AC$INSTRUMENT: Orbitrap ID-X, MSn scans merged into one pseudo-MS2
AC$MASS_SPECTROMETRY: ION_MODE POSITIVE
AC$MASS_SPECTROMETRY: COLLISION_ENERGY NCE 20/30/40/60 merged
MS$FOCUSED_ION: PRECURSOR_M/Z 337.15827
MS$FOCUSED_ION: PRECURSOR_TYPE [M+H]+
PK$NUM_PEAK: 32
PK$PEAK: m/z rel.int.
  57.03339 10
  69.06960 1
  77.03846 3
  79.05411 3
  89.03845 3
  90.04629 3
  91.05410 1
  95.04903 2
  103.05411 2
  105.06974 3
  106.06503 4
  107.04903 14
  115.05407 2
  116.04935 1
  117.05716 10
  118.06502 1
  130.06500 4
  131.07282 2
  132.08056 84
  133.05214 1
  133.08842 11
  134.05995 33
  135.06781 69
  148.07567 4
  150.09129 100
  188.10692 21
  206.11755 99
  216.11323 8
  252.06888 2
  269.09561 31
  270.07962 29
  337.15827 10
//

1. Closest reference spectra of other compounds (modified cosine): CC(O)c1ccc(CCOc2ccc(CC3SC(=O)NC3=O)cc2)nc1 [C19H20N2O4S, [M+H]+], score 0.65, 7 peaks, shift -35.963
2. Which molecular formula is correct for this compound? C17H24N2O3S
3. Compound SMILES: CCC(=O)N1CCc2cc(C)c(S(=O)(=O)NC3CCCC3)cc21
4. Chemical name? N-CYCLOPENTYL-5-METHYL-1-PROPANOYL-2,3-DIHYDRO-1H-INDOLE-6-SULFONAMIDE
